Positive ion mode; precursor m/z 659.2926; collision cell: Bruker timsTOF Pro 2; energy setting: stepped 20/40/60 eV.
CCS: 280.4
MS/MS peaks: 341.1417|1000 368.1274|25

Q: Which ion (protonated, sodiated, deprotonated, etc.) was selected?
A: [2M+Na]+
Q: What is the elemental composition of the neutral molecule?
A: C16H22N4OS
